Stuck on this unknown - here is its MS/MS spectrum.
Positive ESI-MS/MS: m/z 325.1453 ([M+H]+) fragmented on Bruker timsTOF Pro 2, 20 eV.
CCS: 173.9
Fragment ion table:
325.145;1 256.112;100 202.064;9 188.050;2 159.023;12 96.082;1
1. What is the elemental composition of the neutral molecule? C13H20N6O2S
2. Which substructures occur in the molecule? sulfonamide, pyrazole
3. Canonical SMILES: Cc1nn(C)cc1S(=O)(=O)N1CCCC(n2ccnn2)CC1
